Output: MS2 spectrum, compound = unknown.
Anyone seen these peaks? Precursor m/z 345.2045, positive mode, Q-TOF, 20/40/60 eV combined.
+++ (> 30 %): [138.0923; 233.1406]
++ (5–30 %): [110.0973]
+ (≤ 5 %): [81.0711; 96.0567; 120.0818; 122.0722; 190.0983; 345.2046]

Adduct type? [M+H]+. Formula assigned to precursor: C17H25N6O2+. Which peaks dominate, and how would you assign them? 233.1406 C12H17N4O+, 138.0923 C8H12NO+, 110.0973 C7H12N+. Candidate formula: C17H24N6O2. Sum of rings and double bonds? 9. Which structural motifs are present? amide; tertiary amine; piperidine; pyrimidine. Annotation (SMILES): CCCc1noc(C(C)N2CCC(C(=O)Nc3ncccn3)CC2)n1. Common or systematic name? 1-[1-(3-propyl-1,2,4-oxadiazol-5-yl)ethyl]-N-(pyrimidin-2-yl)piperidine-4-carboxamide.
